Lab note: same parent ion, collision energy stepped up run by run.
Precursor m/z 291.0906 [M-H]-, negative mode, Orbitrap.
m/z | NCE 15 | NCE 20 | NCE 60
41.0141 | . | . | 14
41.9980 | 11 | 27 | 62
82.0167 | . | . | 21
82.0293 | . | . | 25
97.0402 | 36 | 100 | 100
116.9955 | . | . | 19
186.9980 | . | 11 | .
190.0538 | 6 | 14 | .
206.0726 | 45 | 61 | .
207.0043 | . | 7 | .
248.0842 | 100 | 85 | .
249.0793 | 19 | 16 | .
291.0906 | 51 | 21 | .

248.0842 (C12H11FN3O2-) rules the low-energy spectrum, and 97.0402 (C4H5N2O-) rules the high-energy one.
1. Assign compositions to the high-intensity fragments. 249.0793 C11H10FN4O2-; 248.0842 C12H11FN3O2-; 97.0402 C4H5N2O-; 82.0293 C4H4NO-; 82.0167 C3H2N2O-; 41.9980 CNO-; 41.0141 CHN2-
2. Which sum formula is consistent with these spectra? C13H13FN4O3
3. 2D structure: Cc1cc(NC(=O)CNc2ccc(F)c(C(N)=O)c2)no1
